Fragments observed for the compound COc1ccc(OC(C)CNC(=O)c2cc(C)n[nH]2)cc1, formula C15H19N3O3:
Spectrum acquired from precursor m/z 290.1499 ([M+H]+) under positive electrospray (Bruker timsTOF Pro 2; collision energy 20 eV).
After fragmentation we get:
mass	109.040	149.071	166.098	290.150
rel_int	0.55	0.05	1.00	0.02
CCS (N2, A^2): 171.1
